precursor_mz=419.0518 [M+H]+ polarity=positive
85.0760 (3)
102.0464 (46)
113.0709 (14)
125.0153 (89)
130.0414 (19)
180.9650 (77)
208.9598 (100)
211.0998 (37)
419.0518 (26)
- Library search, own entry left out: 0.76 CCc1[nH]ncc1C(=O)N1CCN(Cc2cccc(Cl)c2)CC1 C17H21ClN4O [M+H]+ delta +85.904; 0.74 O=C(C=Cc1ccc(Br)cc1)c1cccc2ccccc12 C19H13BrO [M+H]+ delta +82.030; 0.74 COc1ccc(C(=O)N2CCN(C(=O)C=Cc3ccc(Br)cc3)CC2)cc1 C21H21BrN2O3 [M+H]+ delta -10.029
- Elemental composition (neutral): C20H20BrClN2O
- Which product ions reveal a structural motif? 125.0153 = chlorobenzyl
- Calculate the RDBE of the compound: 11
- Enter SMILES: C(=O)(C=Cc1ccc(Br)cc1)N1CCN(Cc2ccc(Cl)cc2)CC1
- MS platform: Orbitrap ID-X
- Collision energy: merged NCE 15/20/60
